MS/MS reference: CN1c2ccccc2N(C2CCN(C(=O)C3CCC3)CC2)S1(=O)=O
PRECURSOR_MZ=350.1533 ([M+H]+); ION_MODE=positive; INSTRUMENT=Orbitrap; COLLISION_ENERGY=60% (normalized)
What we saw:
159.0916 460 C10H11N2+
147.0915 232 C9H11N2+
120.0679 279 C7H8N2+
119.0601 408 C7H7N2+
84.0804 665 C5H10N+
82.0648 370 C5H8N+
56.0492 165 C3H6N+
55.0539 999 C4H7+
